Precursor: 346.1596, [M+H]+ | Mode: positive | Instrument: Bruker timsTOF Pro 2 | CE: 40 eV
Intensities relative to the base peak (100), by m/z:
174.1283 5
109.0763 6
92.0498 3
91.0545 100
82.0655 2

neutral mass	345.1511
candidate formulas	C12H29Cl2N5S (+0.7 ppm), C18H23N3O2S (+3.6 ppm), C13H28ClNO7 (-9.0 ppm), C12H28ClN3O4S (+9.9 ppm); 56 CHNOPSFCl formulas within 10 ppm
formula	C18H23N3O2S
precursor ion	C18H24N3O2S+
fragments	109.0763 C6H9N2+, 92.0498 C6H6N+, 91.0545 C7H7+
smiles	O=S(=O)(Cc1ccccc1)N1CCC(NCc2ccccn2)CC1
name	1-phenylmethanesulfonyl-N-[(pyridin-2-yl)methyl]piperidin-4-amine
